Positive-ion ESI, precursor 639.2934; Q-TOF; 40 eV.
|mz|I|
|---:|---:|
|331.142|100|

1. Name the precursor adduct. [2M+Na]+
2. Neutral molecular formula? C19H20N2O2
